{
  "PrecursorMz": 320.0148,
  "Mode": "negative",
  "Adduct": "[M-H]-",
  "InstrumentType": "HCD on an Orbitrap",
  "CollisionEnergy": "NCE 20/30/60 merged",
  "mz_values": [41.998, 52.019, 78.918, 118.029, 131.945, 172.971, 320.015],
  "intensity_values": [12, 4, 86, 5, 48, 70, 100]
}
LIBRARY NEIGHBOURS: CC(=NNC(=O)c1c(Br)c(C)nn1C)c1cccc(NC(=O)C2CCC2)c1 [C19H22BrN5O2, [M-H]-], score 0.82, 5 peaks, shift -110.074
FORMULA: C12H12BrN5O
FRAGMENTS: 172.971 C5H6BrN2-; 78.918 Br-; 41.998 CNO-
SMILES: Cc1nn(C)c(C(=O)NN=Cc2cccnc2)c1Br
